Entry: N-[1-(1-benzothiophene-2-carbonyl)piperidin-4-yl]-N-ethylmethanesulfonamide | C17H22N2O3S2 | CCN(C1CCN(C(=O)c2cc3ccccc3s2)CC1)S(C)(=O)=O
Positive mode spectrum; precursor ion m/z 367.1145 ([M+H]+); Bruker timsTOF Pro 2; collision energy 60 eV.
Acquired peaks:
161.0060, 100
133.0110, 52
89.0384, 27
163.0023, 6
135.0064, 2
147.0274, 2
Collision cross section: 184.8
